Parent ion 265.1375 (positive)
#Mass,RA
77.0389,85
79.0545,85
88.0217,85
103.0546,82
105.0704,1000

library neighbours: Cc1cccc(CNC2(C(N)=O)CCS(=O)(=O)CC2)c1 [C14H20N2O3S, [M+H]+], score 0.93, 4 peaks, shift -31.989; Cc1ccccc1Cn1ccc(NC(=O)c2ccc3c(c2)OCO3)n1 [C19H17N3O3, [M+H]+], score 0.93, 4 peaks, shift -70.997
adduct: [M+H]+
formula: C14H20N2OS
precursor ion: C14H21N2OS+
fragments: 105.0704 C8H9+; 103.0546 C8H7+; 88.0217 C3H6NS+; 79.0545 C6H7+; 77.0389 C6H5+
smiles: CCN(Cc1ccccc1C)C(=O)C1CSCN1
instrument: Bruker timsTOF Pro 2
collision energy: 40 eV
ccs: 162.5
